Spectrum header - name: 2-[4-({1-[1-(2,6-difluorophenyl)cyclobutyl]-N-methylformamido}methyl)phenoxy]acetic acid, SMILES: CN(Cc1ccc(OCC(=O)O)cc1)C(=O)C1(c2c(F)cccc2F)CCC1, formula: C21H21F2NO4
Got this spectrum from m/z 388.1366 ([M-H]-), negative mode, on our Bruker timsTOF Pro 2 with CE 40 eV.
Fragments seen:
5-30%:
119.0506 / 148.0566 / 167.0679 / 184.0762 / 209.0764 / 224.0880 / 231.0702 / 266.0570 / 266.0996 / 314.1366
30-100%:
176.0517 / 204.0829
CCS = 185.1
